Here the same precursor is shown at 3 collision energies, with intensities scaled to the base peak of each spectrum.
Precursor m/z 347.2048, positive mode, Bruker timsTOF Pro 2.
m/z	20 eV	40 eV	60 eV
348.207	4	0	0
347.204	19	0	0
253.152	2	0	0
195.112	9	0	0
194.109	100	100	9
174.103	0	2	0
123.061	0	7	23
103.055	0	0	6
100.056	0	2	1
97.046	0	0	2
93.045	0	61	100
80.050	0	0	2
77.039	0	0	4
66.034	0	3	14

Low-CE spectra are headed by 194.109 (C10H13FN3+); high-CE spectra are headed by 93.045 (C5H5N2+).
{"adduct": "[M+H]+", "formula": "C19H24F2N4", "smiles": "Cc1ccc(F)c(CN(C)CC2CC(F)CN2Cc2cncnc2)c1"}
